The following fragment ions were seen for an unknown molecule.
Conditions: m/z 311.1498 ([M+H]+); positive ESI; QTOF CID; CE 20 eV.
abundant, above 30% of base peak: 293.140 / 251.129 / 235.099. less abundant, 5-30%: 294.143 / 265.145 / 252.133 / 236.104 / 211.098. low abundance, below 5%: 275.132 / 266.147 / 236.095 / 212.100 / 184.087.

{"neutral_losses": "H2O (water) to 293.140", "formula": "C17H18N4O2", "rdbe": "11", "groups": "alcohol; aniline nitrogen; benzene ring; furan", "smiles": "OCc1ccc(CNc2cccc(-c3nc(C4CC4)n[nH]3)c2)o1"}
